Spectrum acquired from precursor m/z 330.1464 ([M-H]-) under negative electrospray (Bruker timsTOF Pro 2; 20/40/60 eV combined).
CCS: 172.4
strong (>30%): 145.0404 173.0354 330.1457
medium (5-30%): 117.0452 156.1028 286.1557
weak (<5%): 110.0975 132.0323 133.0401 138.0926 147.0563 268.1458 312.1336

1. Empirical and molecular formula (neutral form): C17H21N3O4
2. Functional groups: carboxylic acid, amide, benzene ring, piperidine, imidazole
3. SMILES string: O=C(Cn1c(=O)[nH]c2ccccc21)N1CCCCC1CCC(=O)O
